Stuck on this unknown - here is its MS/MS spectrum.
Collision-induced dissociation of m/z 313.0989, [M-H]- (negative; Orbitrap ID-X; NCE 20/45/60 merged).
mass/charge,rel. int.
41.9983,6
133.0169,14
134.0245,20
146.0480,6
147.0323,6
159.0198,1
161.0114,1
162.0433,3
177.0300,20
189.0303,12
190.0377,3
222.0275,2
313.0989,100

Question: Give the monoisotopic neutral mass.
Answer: 314.1067
Question: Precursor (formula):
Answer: C17H14FN2O3-
Question: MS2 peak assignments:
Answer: 190.0377 C9H6N2O3-, 189.0303 C9H5N2O3-, 177.0300 C8H5N2O3-, 146.0480 C8H6N2O-, 134.0245 C7H4NO2-, 133.0169 C7H3NO2-, 41.9983 CNO-
Question: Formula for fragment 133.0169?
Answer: C7H3NO2-
Question: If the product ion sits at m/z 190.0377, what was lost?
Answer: C8H8F
Question: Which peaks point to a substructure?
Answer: 41.9983 = cyanate
Question: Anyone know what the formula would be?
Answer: C17H15FN2O3
Question: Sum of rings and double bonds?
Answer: 11
Question: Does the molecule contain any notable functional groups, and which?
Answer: amide, benzene ring, aryl fluoride
Question: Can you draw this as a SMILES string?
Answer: CC(CNC(=O)c1cccc2[nH]c(=O)oc12)c1cccc(F)c1
